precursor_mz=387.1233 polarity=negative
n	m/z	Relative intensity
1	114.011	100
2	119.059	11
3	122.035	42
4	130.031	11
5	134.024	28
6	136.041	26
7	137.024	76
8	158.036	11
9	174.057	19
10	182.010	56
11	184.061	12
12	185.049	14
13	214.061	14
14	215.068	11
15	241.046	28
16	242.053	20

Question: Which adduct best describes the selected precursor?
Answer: [M-H]-
Question: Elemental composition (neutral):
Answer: C19H21ClN4O3
Question: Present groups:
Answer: amide, methoxy, benzene ring, pyrazole, aryl chloride
Question: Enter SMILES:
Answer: COc1ccc(Cn2ncc(C)c2NC(=O)c2cc(Cl)cn2C)cc1OC
Question: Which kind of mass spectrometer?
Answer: Bruker timsTOF Pro 2
Question: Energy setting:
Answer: 60 eV
Question: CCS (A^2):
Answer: 202.4
